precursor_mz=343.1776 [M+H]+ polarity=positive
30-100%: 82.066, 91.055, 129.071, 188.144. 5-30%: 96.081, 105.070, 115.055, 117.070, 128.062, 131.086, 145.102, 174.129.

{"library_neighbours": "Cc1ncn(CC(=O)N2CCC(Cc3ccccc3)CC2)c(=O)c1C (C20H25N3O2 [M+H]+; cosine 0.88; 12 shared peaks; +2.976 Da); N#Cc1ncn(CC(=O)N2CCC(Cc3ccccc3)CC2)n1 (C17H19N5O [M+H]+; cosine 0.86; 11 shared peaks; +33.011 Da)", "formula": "C18H22N4O3", "precursor_ion": "C18H23N4O3+", "rdbe": "10", "smiles": "COC(=O)c1ncn(CC(=O)N2CCC(Cc3ccccc3)CC2)n1", "instrument": "Bruker timsTOF Pro 2", "collision_energy": "60 eV", "ccs": "191.8"}
